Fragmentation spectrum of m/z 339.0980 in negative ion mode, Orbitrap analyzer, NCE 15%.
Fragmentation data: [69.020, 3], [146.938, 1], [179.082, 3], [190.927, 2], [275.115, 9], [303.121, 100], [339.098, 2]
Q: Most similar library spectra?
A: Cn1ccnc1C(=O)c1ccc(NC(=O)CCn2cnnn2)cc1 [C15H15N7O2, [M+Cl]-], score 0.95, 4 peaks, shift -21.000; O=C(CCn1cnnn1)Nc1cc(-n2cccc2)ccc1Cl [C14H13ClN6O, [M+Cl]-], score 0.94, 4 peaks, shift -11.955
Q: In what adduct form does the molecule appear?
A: [M+Cl]-
Q: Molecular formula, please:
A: C13H16N6O3
Q: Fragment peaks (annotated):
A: 303.121 C13H15N6O3-, 69.020 CHN4-
Q: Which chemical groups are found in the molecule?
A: amide; methoxy; benzene ring
Q: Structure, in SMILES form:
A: COc1ccc(NC(C)=O)cc1NC(=O)CCn1cnnn1
